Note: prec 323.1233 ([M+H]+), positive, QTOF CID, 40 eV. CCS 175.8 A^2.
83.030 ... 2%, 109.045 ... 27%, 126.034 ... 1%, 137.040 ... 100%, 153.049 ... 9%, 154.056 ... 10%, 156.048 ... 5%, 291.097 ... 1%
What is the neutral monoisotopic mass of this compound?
322.1151
Chemical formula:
C16H19FN2O2S
Proposed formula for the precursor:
C16H20FN2O2S+
Output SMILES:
O(C)C(C)c1nc(CN(C)C(=O)c2ccc(F)c(C)c2)cs1
Which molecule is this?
4-fluoro-N-{[2-(1-methoxyethyl)-1,3-thiazol-4-yl]methyl}-N,3-dimethylbenzamide
